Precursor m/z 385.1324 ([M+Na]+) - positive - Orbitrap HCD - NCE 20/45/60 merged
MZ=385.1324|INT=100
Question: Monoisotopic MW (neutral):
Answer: 362.1429
Question: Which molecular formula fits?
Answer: C14H20F6N2O2
Question: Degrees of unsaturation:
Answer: 3
